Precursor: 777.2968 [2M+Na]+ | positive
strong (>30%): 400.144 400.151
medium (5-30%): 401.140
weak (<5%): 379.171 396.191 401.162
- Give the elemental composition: C22H20FN3O2
- Which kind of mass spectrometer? Bruker timsTOF Pro 2
- CE: 20 eV
- Collision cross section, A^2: 275.7
